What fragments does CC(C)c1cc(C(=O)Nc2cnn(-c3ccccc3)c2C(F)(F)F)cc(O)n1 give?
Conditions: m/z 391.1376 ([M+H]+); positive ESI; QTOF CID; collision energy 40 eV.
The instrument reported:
93.0705, 9 | 119.0499, 10 | 136.0764, 42 | 156.0826, 27 | 164.0714, 40 [C9H10NO2+] | 305.1204, 9 | 331.1186, 43 [C19H15N4O2+] | 351.1260, 25 [C19H16FN4O2+] | 355.1003, 9 [C18H13F2N4O2+] | 356.1080, 17 [C18H14F2N4O2+] | 371.1317, 100 [C19H17F2N4O2+] | 391.1366, 16 [C19H18F3N4O2+]
CCS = 197.7
